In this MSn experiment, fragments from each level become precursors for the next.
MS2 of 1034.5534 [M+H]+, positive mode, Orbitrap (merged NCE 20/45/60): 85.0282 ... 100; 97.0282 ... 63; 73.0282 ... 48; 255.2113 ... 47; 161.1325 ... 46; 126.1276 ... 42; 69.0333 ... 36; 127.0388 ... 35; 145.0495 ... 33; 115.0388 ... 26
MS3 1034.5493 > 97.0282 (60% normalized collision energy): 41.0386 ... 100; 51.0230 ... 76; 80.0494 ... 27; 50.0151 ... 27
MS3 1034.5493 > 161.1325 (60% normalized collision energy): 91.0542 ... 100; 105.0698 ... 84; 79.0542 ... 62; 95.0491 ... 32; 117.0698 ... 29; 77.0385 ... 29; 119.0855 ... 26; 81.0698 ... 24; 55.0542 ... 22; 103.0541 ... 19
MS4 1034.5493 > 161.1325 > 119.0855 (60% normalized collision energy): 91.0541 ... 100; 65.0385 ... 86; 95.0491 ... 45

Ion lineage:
C50H84NO21+ -(C45H79NO19)-> C5H5O2+
formula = C50H83NO21
smiles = CC1CCC2(NC1)OC1CC3C4CCC5CC(OC6OC(CO)C(OC7OC(CO)C(O)C(OC8OCC(O)C(O)C8O)C7OC7OC(CO)C(O)C(O)C7O)C(O)C6O)CCC5(C)C4CCC3(C)C1C2C
name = Tomatine
main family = Solanaceae
